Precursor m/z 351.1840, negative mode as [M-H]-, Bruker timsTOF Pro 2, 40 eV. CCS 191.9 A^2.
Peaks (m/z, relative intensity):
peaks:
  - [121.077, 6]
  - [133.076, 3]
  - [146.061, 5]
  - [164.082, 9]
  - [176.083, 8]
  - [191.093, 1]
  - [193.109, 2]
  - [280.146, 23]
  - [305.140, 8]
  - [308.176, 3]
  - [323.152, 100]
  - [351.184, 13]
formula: C20H24N4O2
fragments: 323.152 C18H19N4O2-, 280.146 C17H18N3O-, 164.082 C8H10N3O-
neutral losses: C2H4 (ethylene) to 323.152
groups: amide, benzene ring, piperidine, pyrazole
smiles: NC(=O)c1c[nH]nc1C1CCCN(C(=O)c2ccc(C3CCC3)cc2)C1
